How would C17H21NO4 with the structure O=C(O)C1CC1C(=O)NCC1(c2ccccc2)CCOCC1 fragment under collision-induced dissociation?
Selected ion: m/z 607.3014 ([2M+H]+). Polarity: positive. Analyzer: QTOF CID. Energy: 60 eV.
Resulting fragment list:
mass_to_charge = 304.156; rel_int = 22; id = C17H22NO4+
mass_to_charge = 286.142; rel_int = 34
mass_to_charge = 175.113; rel_int = 12; id = C12H15O+
mass_to_charge = 157.102; rel_int = 100; id = C12H13+
mass_to_charge = 131.086; rel_int = 31; id = C10H11+
mass_to_charge = 129.069; rel_int = 20; id = C10H9+
mass_to_charge = 113.024; rel_int = 32; id = C5H5O3+
mass_to_charge = 112.040; rel_int = 90; id = C5H6NO2+
